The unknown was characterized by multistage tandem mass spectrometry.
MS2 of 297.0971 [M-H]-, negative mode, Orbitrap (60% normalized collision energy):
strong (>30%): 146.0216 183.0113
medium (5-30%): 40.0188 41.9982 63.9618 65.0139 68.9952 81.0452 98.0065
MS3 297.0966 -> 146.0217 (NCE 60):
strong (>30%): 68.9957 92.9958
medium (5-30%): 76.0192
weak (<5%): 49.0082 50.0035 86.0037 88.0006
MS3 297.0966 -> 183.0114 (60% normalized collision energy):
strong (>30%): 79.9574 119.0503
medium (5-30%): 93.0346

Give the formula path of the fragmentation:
C13H12F3N4O- -(C7H9N3O)-> C6H3F3N-
FORMULA	C13H13F3N4O
SMILES	Cc1cc(C(=O)NC(C)c2ccc(C(F)(F)F)nc2)n[nH]1
